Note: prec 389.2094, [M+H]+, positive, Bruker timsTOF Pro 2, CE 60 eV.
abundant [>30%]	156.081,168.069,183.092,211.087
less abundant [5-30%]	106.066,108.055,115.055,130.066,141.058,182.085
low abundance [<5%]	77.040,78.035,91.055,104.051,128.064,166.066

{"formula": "C22H24N6O", "smiles": "CN(c1ccccc1)c1ccc(C(=O)NC2CCN(c3cccnn3)CC2)cn1"}
